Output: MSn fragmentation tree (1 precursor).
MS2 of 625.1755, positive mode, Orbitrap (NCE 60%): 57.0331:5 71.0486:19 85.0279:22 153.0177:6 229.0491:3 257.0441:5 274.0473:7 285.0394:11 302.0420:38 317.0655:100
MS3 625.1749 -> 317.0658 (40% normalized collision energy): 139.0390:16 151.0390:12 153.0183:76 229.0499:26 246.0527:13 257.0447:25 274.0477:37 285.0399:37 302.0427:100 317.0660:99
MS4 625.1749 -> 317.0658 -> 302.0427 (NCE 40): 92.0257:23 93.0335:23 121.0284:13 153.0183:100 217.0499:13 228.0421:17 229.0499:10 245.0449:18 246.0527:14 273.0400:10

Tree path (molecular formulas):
C28H33O16+ -(C12H20O9)-> C16H13O7+ -(CH3)-> C15H10O7+
1. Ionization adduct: [M+H]+
2. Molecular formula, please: C28H32O16
3. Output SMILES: COc1cc(-c2oc3cc(O)cc(O)c3c(=O)c2OC2OC(COC3OC(C)C(O)C(O)C3O)C(O)C(O)C2O)ccc1O
